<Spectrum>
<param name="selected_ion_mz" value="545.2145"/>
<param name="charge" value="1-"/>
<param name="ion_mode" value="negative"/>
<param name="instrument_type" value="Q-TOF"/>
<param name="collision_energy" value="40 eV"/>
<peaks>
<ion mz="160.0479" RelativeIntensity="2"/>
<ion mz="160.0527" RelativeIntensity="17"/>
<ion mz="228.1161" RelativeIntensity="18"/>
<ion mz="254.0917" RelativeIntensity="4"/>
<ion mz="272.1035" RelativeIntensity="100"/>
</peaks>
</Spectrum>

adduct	[2M-H]-
formula	C14H15N3O3
precursor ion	C28H29N6O6-
fragments	272.1035 C14H14N3O3-, 228.1161 C13H14N3O-, 160.0527 C8H6N3O-
name	1-(4-oxo-3,4-dihydroquinazolin-2-yl)piperidine-4-carboxylic acid
smiles	O=C(O)C1CCN(c2nc3ccccc3c(=O)[nH]2)CC1
